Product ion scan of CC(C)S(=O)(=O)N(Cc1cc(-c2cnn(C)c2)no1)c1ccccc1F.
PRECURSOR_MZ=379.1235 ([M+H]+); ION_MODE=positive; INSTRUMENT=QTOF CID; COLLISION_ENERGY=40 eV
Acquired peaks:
mass/charge: 107.061, 108.056, 109.040, 121.064, 122.041, 123.048, 124.056, 148.051, 149.059, 150.066, 162.066, 163.070, 177.077, 253.108, 271.100
I(rel): 15, 100, 20, 5, 11, 20, 48, 9, 19, 47, 11, 7, 7, 8, 63
assignment: -, C5H6N3+, -, -, C7H5FN+, -, C7H7FN+, -, -, C7H8N3O+, C8H8N3O+, -, C8H9N4O+, C14H13N4O+, C14H12FN4O+
Collision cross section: 189.8
